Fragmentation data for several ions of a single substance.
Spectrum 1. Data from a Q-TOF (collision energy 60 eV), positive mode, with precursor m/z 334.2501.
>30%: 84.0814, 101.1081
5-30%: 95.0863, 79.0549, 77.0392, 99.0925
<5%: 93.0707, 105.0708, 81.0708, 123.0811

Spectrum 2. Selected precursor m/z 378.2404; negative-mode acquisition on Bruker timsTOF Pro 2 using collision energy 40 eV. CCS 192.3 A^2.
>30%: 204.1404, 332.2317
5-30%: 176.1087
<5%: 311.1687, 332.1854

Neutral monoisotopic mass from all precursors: 333.2428 from 334.2501 as [M+H]+; 333.2422 from 378.2404 as [M+HCOO]-.
{"formula": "C19H31N3O2", "fragments": "from the [M+HCOO]- precursor, 332.2317 C19H30N3O2-, 204.1404 C13H18NO-, 176.1087 C11H14NO-", "smiles": "CN1CCN(C(=O)C2(NC(=O)C3CC3C3CCC3)CCCC2)CC1"}
